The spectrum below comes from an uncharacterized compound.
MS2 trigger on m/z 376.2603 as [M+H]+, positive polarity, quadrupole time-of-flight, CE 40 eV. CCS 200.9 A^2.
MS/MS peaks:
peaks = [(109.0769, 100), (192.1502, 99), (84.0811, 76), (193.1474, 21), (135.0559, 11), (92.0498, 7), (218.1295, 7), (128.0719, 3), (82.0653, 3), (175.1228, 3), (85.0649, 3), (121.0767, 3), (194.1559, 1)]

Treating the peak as [M+H]+ leaves a neutral of 376.2603 - 1.0073 = 375.2530 Da.
Accurate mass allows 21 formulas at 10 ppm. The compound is C21H33N3O3 (+2.2 ppm, 7 rings plus double bonds).
Assign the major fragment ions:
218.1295 C12H16N3O+, loss of C9H18O2
192.1502 C11H18N3+, loss of C10H16O3
175.1228 C11H15N2+, loss of C10H19NO3
135.0559 C7H7N2O+, loss of C14H27NO2
128.0719 C6H10NO2+, loss of C15H24N2O
109.0769 C6H9N2+, loss of C15H25NO3
92.0498 C6H6N+, loss of C15H28N2O3
84.0811 C5H10N+, loss of C16H24N2O3; tetrahydropyridinium (piperidine type)
82.0653 C5H8N+, loss of C16H26N2O3
Substructure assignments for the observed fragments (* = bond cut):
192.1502 *N1CCC(N(*)Cc2ccccn2)CC1
135.0559 *C(=O)N(*)Cc1ccccn1
109.0769 *N(*)Cc1ccccn1
92.0498 *Cc1ccccn1
Which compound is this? tert-butyl 4-{3-methyl-N-[(pyridin-2-yl)methyl]butanamido}piperidine-1-carboxylate, C21H33N3O3, SMILES CC(C)CC(=O)N(Cc1ccccn1)C1CCN(C(=O)OC(C)(C)C)CC1.
